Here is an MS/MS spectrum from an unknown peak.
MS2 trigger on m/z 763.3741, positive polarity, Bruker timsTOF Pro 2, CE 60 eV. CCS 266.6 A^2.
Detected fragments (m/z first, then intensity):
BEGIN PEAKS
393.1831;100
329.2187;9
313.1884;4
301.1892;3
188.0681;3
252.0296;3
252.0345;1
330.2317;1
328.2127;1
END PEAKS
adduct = [2M+Na]+
formula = C18H30N2O4S
smiles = C1CC(C(=O)N2CC(C)(C)CC(C)(C)C2)C2(CN(C(C)=O)C2)S1(=O)=O
